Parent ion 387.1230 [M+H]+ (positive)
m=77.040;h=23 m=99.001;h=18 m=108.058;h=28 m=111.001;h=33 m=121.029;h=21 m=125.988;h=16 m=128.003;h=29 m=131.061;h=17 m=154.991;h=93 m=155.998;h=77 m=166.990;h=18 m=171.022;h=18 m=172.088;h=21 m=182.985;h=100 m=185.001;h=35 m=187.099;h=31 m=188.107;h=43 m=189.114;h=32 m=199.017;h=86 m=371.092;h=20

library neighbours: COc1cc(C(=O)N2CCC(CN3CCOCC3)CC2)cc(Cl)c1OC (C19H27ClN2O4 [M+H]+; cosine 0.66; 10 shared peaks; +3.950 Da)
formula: C19H19ClN4O3
precursor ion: C19H20ClN4O3+
diagnostic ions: 77.040 = phenyl
groups: amide, methoxy, benzene ring, aryl chloride
smiles: COc1cc(C(=O)Nc2cc(-c3n[nH]c(C)n3)ccc2C)cc(Cl)c1OC
instrument: Bruker timsTOF Pro 2
collision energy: 60 eV
ccs: 202.3
